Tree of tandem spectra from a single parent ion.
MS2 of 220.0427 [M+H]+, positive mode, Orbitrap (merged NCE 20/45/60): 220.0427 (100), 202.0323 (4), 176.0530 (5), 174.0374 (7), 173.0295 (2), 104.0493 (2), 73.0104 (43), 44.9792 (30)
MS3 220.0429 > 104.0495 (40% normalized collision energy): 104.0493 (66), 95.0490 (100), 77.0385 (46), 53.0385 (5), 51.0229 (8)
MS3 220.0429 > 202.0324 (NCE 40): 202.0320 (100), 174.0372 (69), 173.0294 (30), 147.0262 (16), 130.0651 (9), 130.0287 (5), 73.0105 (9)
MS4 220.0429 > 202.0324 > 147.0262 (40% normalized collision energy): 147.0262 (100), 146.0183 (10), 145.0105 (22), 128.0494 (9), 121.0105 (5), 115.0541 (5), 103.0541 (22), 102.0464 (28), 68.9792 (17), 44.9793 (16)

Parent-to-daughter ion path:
C11H10NO2S+ -(H2O)-> C11H8NOS+ -(C2HNO)-> C9H7S+
formula: C11H9NO2S
smiles: Cc1cnc(-c2cccc(C(=O)O)c2)s1
